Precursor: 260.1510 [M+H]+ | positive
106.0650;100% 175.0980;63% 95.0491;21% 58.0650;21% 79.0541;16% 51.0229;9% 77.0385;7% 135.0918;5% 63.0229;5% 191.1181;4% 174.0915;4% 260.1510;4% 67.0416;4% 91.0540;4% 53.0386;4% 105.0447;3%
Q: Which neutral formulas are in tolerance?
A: C13H17N5O (+1.6 ppm), C10H18FN5O2 (-2.8 ppm), C13H25NS2 (+3.4 ppm), C11H22N3O2P (-4.8 ppm)
Q: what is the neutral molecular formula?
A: C13H17N5O
Q: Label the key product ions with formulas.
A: 175.0980 C9H11N4+, 106.0650 C7H8N+, 58.0650 C3H8N+
Q: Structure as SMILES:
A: CC(CN)C(=O)Nc1cccc(Cn2cncn2)c1
Q: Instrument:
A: Orbitrap ID-X, MSn scans merged into one pseudo-MS2
Q: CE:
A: stepped or merged NCE 20/30/40/60
